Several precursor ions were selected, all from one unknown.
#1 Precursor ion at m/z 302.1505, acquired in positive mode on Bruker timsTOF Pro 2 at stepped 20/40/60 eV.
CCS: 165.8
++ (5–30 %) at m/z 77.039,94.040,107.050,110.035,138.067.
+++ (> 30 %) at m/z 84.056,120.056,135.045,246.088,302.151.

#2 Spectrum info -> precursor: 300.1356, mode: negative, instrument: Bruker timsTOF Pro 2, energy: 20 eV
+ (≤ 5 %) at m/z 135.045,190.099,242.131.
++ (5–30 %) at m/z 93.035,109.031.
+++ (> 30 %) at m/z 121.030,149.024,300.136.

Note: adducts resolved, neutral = 301.1432 from 302.1505 as [M+H]+, 301.1429 from 300.1356 as [M-H]-.
Question: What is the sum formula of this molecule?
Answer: C16H19N3O3
Question: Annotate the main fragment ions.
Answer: from the [M+H]+ precursor, 246.088 C12H12N3O3+; 138.067 C6H8N3O+; 135.045 C8H7O2+; 120.056 C6H6N3+; 84.056 C3H6N3+
Question: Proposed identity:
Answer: N-[1-(2-methylpropyl)-1H-pyrazol-5-yl]-2,3-dihydro-1,4-benzodioxine-2-carboxamide
Question: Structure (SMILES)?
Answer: CC(C)Cn1nccc1NC(=O)C1COc2ccccc2O1
